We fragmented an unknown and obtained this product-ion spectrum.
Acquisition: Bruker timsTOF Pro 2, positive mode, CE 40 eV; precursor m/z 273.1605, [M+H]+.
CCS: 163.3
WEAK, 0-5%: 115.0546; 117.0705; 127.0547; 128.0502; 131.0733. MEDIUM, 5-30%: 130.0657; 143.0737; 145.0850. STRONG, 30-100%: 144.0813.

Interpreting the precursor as [M+H]+ gives M = 273.1605 - 1.0073, i.e. 272.1532 Da.
Accurate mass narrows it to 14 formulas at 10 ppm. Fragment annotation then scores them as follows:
C9H20N8S +0.2 ppm, 5%
C7H22FN6O2P +2.3 ppm, 92%
C16H20N2O2 +2.7 ppm, 95%
C14H25O3P -3.3 ppm, 0%
C9H17FN8O +8.4 ppm, 87%
Result: C16H20N2O2 (+2.7 ppm, RDBE 8). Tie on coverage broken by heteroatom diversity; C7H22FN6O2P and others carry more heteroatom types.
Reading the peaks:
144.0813 C10H10N+, loss of C6H11NO2
143.0737 C10H9N+, loss of C6H12NO2
131.0733 C9H9N+, loss of C7H12NO2
130.0657 C9H8N+, loss of C7H13NO2
Structural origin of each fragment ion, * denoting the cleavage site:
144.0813 *Cn1c(C)cc2ccccc21
143.0737 *Cn1c(C)cc2ccccc21
131.0733 *n1c(C)cc2ccccc21
130.0657 *n1c(C)cc2ccccc21
Assigned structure Cc1cc2ccccc2n1CC(=O)N1CCOC(C)C1; molecular formula C16H20N2O2.
